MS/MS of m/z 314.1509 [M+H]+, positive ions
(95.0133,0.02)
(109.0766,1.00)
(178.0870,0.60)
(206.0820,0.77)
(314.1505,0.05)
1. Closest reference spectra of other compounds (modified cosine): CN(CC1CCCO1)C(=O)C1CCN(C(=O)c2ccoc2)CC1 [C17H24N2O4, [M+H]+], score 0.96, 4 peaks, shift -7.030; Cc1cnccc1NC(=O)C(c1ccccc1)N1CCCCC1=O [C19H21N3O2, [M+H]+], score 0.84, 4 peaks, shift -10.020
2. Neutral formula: C17H19N3O3
3. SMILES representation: Cc1cc(NC(=O)C2CCCCN2C(=O)c2ccco2)ccn1
4. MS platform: Bruker timsTOF Pro 2
5. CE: 20 eV
6. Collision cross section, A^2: 176.9
